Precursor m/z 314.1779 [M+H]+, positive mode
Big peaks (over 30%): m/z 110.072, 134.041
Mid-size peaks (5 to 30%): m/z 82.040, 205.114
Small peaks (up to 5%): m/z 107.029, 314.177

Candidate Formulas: C17H20FN5 (+1.1 ppm), C13H28FNO4S (-5.4 ppm), C13H29Cl2N3O (+5.9 ppm), C12H26F2N3O2P (-7.8 ppm), C19H23NO3 (+9.0 ppm); 25 CHNOPSFCl formulas within 10 ppm
Formula: C17H20FN5
Precursor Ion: C17H21FN5+
Fragments: 205.114 C12H14FN2+; 134.041 C8H5FN+; 110.072 C5H8N3+; 107.029 C7H4F+; 82.040 C3H4N3+
Rdbe: 10
Smiles: CC(C)C(NCc1cc(C#N)ccc1F)c1nnc2n1CCC2
Instrument: Bruker timsTOF Pro 2
Collision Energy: 20/40/60 eV combined
Ccs: 168.2
